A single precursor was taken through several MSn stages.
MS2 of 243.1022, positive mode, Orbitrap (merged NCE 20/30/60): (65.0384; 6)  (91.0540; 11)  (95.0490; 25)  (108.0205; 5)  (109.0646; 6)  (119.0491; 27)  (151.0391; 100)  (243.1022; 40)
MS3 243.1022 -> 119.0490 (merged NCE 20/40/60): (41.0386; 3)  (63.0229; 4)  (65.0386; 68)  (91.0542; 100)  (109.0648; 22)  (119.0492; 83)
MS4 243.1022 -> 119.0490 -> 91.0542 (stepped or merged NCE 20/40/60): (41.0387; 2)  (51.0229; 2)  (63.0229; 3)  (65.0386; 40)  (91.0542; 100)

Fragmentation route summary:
C15H15O3+ -(C7H8O2)-> C8H7O+ -(CO)-> C7H7+
- Note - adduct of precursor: [M+H]+
- State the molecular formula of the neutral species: C15H14O3
- Translate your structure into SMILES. COc1ccc(C(=O)c2ccc(C)cc2)c(O)c1
- Record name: Mexenone
